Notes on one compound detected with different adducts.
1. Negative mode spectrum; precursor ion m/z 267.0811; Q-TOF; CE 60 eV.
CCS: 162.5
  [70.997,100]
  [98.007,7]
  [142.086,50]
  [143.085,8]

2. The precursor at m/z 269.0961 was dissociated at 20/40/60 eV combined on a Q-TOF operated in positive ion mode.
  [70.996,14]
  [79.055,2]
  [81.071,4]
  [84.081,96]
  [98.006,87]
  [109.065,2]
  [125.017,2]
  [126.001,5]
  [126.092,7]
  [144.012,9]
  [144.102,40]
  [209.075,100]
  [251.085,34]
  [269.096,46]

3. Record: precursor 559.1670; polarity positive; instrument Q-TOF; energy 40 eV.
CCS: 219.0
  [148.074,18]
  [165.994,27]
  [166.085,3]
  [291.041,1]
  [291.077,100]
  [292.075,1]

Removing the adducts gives 268.0884 from 267.0811 as [M-H]-; 268.0888 from 269.0961 as [M+H]+; 268.0889 from 559.1670 as [2M+Na]+.
{"formula": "C12H16N2O3S", "fragments": "from the [2M+Na]+ precursor, 291.077 C12H16N2NaO3S+; 166.085 C7H13NNaO2+; 148.074 C7H11NNaO+", "smiles": "O=C(O)CC1CCCCN1C(=O)Cc1cscn1"}
